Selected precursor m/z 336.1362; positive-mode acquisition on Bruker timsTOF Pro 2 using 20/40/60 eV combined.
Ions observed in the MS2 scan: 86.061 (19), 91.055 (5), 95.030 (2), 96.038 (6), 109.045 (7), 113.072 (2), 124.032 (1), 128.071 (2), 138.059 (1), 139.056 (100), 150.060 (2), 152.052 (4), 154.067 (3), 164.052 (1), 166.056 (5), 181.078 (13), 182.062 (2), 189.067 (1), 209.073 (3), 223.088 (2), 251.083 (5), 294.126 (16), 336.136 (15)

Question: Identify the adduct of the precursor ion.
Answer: [M+H]+
Question: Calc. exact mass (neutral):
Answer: 335.1281
Question: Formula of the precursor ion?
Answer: C16H19FN3O4+
Question: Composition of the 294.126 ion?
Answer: C14H17FN3O3+
Question: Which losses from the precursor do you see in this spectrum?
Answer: C2H2O (ketene) to 294.126
Question: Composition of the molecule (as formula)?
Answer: C16H18FN3O4
Question: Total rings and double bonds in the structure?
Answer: 9
Question: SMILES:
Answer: COc1ccc(Cc2noc(C3CN(C(C)=O)CCO3)n2)c(F)c1
Question: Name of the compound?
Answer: 1-(2-{3-[(2-fluoro-4-methoxyphenyl)methyl]-1,2,4-oxadiazol-5-yl}morpholin-4-yl)ethan-1-one
